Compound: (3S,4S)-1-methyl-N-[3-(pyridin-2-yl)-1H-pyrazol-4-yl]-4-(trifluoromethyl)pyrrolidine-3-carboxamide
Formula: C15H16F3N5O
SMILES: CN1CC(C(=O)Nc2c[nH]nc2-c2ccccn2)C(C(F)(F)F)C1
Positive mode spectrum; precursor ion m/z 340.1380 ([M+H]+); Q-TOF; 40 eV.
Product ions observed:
93.0575; 2 | 103.0355; 2 [C5H5F2+] | 106.0658; 5 | 109.0266; 4 [C4H4F3+] | 112.0561; 5 [C6H7FN+] | 132.0615; 3 [C6H8F2N+] | 134.0718; 2 | 137.0215; 13 [C5H4F3O+] | 150.0533; 5 [C6H7F3N+] | 152.0688; 100 [C6H9F3N+] | 160.0577; 3 [C7H8F2NO+] | 161.0828; 45 | 162.0535; 3 [C7H7F3N+] | 173.0830; 11 | 180.0636; 27 [C7H9F3NO+] | 259.0797; 2 [C10H10F3N4O+] | 279.0863; 11 [C13H10F3N4+] | 297.0961; 7 [C13H12F3N4O+] | 309.0963; 2 [C14H12F3N4O+] | 322.1278; 16 [C15H15F3N5+]
